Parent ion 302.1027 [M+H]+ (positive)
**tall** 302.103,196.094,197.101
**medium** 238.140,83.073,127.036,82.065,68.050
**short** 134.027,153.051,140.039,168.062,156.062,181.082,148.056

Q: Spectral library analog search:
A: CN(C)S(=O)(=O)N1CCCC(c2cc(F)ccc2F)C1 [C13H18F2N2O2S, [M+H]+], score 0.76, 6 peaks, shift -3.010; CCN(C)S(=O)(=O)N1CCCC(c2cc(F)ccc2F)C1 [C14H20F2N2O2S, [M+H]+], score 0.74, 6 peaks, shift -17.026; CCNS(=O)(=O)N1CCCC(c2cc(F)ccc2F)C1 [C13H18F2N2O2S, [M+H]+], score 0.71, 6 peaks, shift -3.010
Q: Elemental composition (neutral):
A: C14H17F2NO2S
Q: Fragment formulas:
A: 196.094 C11H12F2N+, 127.036 C7H5F2+, 83.073 C5H9N+
Q: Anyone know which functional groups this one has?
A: sulfonamide, benzene ring, piperidine, aryl fluoride
Q: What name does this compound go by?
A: 1-(cyclopropanesulfonyl)-4-(2,6-difluorophenyl)piperidine
Q: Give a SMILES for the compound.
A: O=S(=O)(C1CC1)N1CCC(c2c(F)cccc2F)CC1
Q: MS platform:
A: Bruker timsTOF Pro 2
Q: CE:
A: stepped 20/40/60 eV
Q: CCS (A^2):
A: 164.7
